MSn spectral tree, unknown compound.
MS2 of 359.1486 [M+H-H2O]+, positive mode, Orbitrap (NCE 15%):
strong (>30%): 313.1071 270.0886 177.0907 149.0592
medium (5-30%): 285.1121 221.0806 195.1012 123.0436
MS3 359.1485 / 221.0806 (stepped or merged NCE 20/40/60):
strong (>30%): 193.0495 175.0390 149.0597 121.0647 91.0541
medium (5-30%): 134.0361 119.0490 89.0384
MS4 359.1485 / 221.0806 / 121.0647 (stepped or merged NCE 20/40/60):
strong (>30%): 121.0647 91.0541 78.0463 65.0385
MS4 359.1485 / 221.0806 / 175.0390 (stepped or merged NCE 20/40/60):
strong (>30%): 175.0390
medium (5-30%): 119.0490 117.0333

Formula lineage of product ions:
C20H23O6+, minus C8H10O2 gives C12H13O4+, minus C4H4O3 gives C8H9O+
C20H23O6+, minus C8H10O2 gives C12H13O4+, minus C2H6O gives C10H7O3+
Q: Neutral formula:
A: C20H24O7
Q: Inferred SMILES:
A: C(=O)(OCC)C(Oc1ccccc1OC)C(O)c1ccc(OC)c(OC)c1
